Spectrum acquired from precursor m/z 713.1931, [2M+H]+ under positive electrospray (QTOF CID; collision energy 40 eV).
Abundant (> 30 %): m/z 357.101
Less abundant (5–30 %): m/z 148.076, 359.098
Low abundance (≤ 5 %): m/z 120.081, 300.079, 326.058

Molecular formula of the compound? C19H17ClN2O3. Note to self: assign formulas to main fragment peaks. 357.101 C19H18ClN2O3+, 326.058 C18H13ClNO3+, 148.076 C9H10NO+. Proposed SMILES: CNC(=O)c1ccc(CN(C)C(=O)c2cc3cc(Cl)ccc3o2)cc1. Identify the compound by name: 5-chloro-N-methyl-N-{[4-(methylcarbamoyl)phenyl]methyl}-1-benzofuran-2-carboxamide.
